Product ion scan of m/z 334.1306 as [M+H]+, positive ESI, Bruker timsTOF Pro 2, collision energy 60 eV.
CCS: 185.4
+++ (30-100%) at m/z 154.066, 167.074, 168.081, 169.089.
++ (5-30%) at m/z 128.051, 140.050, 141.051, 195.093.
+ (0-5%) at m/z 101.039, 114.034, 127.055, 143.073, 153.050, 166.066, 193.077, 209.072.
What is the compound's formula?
C18H15N5O2
Connectivity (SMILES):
Cc1nc(Cc2noc(-c3cc(C4CC4)nc4ccccc34)n2)no1
